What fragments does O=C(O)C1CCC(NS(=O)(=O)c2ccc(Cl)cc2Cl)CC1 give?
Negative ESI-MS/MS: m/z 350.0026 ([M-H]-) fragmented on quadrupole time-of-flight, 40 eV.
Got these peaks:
strong (>30%): 223.934 [C6H4Cl2NO2S-] 159.972
medium (5-30%): 140.071 [C7H10NO2-] 187.958 [C6H3ClNO2S-] 160.957 142.087 [C7H12NO2-] 123.996 125.016
Collision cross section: 184.0
